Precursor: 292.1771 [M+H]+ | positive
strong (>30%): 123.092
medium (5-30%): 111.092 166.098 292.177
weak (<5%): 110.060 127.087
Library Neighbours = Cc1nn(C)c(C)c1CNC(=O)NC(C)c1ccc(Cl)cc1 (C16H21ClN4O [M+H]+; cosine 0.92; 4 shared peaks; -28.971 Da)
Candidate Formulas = C14H21N5O2 (+1.0 ppm), C14H29NOS2 (+2.6 ppm), C11H22FN5O3 (-2.9 ppm), C9H22ClN9 (+4.0 ppm), C12H26N3O3P (-4.7 ppm)
Formula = C14H21N5O2
Fragments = 166.098 C8H12N3O+, 123.092 C7H11N2+, 111.092 C6H11N2+
Smiles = CCc1onc(C)c1NC(=O)NCc1c(C)nn(C)c1C
Instrument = Orbitrap ID-X
Collision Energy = 20% (normalized)
